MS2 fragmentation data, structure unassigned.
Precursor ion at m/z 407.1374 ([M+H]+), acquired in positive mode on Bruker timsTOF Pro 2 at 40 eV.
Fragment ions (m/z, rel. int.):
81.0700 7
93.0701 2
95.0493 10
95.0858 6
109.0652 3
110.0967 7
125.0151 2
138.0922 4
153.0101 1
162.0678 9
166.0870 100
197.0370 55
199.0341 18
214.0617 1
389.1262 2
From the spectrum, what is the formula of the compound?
C20H23ClN2O5
SMILES:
O=C(CN1C(=O)C2CCCCC2C1=O)NCCc1cc(Cl)c2c(c1)OCCO2
